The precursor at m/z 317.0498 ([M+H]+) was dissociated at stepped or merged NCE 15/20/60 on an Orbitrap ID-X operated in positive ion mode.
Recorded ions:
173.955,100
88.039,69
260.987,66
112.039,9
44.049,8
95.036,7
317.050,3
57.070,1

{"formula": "C12H17BrN2O3", "smiles": "CC(C)(C)OC(=O)NCCOc1cncc(Br)c1"}
